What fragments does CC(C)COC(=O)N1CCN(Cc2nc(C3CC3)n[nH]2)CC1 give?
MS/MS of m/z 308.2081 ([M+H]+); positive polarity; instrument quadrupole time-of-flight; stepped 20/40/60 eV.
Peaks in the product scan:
    70.066/9 [C4H8N+]
    99.092/42 [C5H11N2+]
    122.072/6 [C6H8N3+]
    143.082/33 [C6H11N2O2+]
    199.145/59 [C10H19N2O2+]
    208.156/25 [C10H18N5+]
    234.135/5 [C11H16N5O+]
    308.209/100 [C15H26N5O2+]
